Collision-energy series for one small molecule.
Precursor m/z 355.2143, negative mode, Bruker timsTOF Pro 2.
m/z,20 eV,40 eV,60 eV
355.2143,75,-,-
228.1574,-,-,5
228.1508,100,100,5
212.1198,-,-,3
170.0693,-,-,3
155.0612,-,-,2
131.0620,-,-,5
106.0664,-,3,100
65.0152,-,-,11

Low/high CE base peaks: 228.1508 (C14H18N3-) / 106.0664 (C7H8N-).
Adduct	[M-H]-
Fragments	228.1508 C14H18N3-, 106.0664 C7H8N-, 65.0152 C3HN2-
Formula	C20H28N4O2
Name	3-[3-tert-butyl-1-(3-methylphenyl)-1H-pyrazol-5-yl]-1-(oxan-4-yl)urea
Smiles	Cc1cccc(-n2nc(C(C)(C)C)cc2NC(=O)NC2CCOCC2)c1
